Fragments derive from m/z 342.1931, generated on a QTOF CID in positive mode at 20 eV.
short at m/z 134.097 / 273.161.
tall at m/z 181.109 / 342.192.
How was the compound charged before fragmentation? [M+H]+
What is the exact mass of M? 341.1852
Which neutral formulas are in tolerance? C18H23N5O2 (+1.9 ppm), C13H24ClN9 (+4.4 ppm), C13H29FN3O4P (-6.3 ppm); 33 CHNOPSFCl formulas within 10 ppm
Predicted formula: C18H23N5O2
Precursor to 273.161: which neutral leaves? C2H3N3
Identify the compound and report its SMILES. COC1CC(c2ncn[nH]2)N(CC(=O)N2CCc3ccccc3C2)C1
